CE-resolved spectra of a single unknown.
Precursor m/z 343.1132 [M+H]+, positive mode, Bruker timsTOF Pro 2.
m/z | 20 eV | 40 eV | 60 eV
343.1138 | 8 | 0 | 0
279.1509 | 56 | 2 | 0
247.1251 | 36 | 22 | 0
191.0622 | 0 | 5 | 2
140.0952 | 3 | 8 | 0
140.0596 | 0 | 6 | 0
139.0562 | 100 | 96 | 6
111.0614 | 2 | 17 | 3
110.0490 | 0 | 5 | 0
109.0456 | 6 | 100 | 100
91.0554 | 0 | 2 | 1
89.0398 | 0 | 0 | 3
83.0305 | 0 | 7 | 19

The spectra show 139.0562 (C8H8FO+) as the strongest signal at low energy, with 109.0456 (C7H6F+) taking its place at high energy.
Q: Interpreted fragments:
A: 139.0562 C8H8FO+; 111.0614 C7H8F+; 109.0456 C7H6F+; 83.0305 C5H4F+
Q: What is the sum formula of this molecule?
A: C15H19FN2O4S
Q: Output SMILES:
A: COc1ccc(F)cc1CS(=O)(=O)Cc1nnc(C(C)(C)C)o1
